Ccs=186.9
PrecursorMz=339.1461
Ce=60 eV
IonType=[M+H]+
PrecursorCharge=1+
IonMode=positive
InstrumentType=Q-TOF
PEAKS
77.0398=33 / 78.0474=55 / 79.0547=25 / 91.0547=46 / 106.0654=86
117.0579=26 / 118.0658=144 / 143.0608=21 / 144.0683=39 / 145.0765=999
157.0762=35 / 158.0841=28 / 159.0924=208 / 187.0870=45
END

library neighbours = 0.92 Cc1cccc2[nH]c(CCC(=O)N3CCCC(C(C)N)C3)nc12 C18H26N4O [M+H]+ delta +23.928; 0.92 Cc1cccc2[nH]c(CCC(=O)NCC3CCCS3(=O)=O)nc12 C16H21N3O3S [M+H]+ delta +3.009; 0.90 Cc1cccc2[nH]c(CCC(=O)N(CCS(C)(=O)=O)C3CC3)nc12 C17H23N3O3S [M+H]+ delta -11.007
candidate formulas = C18H18N4O3 (+2.8 ppm), C10H22F4N4O2S (-3.4 ppm), C12H20F2N4O5 (-4.0 ppm), C17H22O7 (+6.7 ppm); 53 CHNOPSFCl formulas within 10 ppm
formula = C18H18N4O3
diagnostic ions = 91.0547 = benzyl/tropylium, 77.0398 = phenyl
smiles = Cc1cccc2[nH]c(CCC(=O)NCc3ccc([N+](=O)[O-])cc3)nc12
